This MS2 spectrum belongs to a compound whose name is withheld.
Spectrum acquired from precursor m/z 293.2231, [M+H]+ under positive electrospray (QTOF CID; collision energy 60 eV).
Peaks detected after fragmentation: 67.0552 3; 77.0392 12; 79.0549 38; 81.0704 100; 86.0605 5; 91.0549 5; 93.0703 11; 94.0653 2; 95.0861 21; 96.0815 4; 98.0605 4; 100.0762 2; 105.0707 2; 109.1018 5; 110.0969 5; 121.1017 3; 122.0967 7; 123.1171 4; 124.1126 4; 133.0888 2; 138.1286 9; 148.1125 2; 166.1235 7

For [M+H]+ the neutral molecule weighs 293.2231 - 1.0073 = 292.2158.
Accurate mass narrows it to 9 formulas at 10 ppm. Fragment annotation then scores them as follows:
C10H28N8S +0.2 ppm, 60%
C17H28N2O2 +2.6 ppm, 100%
C10H25FN8O +7.8 ppm, 65%
C12H26F2N6 -9.8 ppm, 61%
Fragments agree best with C17H28N2O2, which has 5 rings plus double bonds and a +2.6 ppm error.
Going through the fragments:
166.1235 C10H16NO+, loss of C7H13NO
138.1286 C9H16N+, loss of C8H13NO2
95.0861 C7H11+, loss of C10H18N2O2
93.0703 C7H9+, loss of C10H20N2O2
81.0704 C6H9+, loss of C11H20N2O2
79.0549 C6H7+, loss of C11H22N2O2
77.0392 C6H5+, loss of C11H24N2O2
Conclusion: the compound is C1(NC(=O)N2CCC3(CCCCC3)C2)CC12CCOCC2, formula C17H28N2O2.
Mirror-image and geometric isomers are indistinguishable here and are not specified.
